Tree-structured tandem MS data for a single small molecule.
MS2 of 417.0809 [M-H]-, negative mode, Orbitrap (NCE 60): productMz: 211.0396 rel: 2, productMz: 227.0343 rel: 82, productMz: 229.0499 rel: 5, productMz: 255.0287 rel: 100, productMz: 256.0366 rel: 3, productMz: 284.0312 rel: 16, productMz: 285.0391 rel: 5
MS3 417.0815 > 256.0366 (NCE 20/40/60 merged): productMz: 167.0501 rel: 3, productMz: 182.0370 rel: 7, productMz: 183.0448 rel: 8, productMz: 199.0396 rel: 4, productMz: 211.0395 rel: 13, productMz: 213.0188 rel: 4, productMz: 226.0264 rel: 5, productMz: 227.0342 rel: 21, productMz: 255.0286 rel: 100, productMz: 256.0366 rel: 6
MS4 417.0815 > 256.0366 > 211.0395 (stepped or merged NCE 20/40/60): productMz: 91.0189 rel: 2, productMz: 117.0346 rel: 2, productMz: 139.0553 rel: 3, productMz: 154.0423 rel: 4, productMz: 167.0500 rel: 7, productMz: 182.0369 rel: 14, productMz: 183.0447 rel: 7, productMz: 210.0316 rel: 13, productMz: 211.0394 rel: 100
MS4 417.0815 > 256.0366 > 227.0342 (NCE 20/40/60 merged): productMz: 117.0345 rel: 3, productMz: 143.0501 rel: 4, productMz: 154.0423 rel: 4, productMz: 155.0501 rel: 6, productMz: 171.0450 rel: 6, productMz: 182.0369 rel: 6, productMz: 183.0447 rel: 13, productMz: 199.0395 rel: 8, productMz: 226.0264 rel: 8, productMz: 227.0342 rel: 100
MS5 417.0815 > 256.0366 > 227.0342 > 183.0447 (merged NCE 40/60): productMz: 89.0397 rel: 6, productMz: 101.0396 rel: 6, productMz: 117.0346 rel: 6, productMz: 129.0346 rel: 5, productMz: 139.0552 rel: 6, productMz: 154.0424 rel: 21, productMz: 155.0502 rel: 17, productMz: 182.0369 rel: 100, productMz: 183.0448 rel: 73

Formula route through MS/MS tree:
C20H17O10- -(C6H9O5)-> C14H8O5- -(CHO2)-> C13H7O3-
C20H17O10- -(C6H9O5)-> C14H8O5- -(CHO)-> C13H7O4- -(CO2)-> C12H7O2-
Q: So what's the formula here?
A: C20H18O10
Q: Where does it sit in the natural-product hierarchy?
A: Shikimates and Phenylpropanoids / Flavonoids / Flavonols
Q: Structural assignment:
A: O=c1c(OC2OCC(O)C(O)C2O)c(-c2ccc(O)cc2)oc2cc(O)cc(O)c12
